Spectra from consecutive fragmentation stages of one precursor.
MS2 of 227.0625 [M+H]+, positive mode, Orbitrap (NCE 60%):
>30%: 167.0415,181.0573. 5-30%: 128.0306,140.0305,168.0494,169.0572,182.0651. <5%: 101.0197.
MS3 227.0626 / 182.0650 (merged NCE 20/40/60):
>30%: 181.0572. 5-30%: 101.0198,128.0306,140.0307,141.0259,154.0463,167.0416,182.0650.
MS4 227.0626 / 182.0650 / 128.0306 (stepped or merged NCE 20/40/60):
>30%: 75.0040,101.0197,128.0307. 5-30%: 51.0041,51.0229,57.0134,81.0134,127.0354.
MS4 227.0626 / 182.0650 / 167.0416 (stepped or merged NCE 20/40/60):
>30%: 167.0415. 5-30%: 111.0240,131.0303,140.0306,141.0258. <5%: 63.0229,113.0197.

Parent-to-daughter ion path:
C10H9F2N2O2+, minus CHO2 gives C9H8F2N2+, minus CH3 gives C8H5F2N2+
- Suggest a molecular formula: C10H8F2N2O2
- Propose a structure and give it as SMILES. Cc1nc2cc(F)c(F)cc2n1CC(=O)O
- Name: 2-(5,6-difluoro-2-methyl-1H-1,3-benzodiazol-1-yl)acetic acid
